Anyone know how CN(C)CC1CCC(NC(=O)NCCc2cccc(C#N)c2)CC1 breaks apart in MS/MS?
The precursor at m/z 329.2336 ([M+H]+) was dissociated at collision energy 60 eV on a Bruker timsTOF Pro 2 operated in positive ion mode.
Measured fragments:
mass/charge = 67.056; 77.039; 91.055; 93.071; 95.086; 103.055; 112.113; 130.066
Int. = 8; 14; 6; 23; 100; 52; 16; 87
annotation = C5H7+; C6H5+; C7H7+; C7H9+; C7H11+; C8H7+; C7H14N+; C9H8N+
